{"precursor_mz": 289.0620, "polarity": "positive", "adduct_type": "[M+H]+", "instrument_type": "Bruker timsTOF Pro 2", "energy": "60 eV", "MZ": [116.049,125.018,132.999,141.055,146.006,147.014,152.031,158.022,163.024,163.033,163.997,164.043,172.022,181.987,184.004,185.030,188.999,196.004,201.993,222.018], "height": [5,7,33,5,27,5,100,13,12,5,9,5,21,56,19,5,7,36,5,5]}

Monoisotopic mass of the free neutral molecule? 288.0544
Assign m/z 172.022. C10H6NS+
The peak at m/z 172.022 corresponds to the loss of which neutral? C2H6F3NO
So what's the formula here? C12H11F3N2OS
Which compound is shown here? 2-{[4-cyano-3-(trifluoromethyl)phenyl]sulfanyl}butanamide
Predicted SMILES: CCC(Sc1ccc(C#N)c(C(F)(F)F)c1)C(N)=O
